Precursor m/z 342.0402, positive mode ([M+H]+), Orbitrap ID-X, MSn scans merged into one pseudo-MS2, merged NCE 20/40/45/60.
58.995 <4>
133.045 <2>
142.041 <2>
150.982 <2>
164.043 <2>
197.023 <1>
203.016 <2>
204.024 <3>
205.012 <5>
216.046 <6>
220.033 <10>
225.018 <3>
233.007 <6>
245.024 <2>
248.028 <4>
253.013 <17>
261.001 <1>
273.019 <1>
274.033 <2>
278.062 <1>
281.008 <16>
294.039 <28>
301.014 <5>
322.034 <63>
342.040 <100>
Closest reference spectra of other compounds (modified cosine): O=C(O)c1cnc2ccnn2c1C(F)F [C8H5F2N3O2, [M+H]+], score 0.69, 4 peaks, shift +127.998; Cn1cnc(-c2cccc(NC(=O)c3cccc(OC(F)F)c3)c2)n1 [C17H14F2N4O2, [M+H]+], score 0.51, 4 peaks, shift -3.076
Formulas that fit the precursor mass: C11H9F2N7S2 (+0.1 ppm), C15H10F3NO3S (-1.2 ppm), C8H16ClF3N3O2PS (-3.6 ppm); 54 CHNOPSFCl formulas within 5 ppm
Based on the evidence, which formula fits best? C15H10F3NO3S
MS2 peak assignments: 322.034 C15H10F2NO3S+, 294.039 C14H10F2NO2S+
Best-matching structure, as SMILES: Cc1nc(-c2c(C(F)(F)F)oc3cc(O)cc(C)c3c2=O)cs1
